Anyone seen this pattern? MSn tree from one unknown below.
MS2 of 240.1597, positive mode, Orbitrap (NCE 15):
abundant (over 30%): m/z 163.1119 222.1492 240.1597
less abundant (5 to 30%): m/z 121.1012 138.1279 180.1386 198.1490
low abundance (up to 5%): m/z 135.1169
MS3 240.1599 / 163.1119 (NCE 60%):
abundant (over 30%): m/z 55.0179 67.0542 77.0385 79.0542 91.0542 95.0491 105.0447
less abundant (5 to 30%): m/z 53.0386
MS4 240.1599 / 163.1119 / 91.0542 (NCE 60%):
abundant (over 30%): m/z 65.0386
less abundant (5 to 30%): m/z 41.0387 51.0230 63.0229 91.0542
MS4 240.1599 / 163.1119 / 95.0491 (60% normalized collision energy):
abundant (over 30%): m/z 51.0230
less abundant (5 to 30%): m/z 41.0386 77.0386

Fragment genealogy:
C13H22NO3+, minus C2H7NO2 gives C11H15O+, minus C4H8O gives C7H7+
C13H22NO3+, minus C2H7NO2 gives C11H15O+, minus C5H8 gives C6H7O+
Give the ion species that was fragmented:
[M+H]+
Which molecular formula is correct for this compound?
C13H21NO3
Compound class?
Amino acids, peptides, and analogues
Structure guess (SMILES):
CCCC=CC=CCC(CC(=O)O)NC(C)=O
Substance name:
(5E,7E)-3-acetamidoundeca-5,7-dienoic acid
